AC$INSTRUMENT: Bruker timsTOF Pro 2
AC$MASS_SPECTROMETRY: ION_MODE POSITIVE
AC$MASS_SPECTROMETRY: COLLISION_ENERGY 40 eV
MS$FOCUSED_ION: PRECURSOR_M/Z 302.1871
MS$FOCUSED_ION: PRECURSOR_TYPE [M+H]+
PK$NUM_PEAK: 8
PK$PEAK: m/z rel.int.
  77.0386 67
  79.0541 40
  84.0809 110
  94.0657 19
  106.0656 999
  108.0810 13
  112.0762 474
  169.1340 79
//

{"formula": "C17H23N3O2", "smiles": "N(C(=O)C1CCN(C(=O)CNc2ccccc2)CC1)C1CC1"}
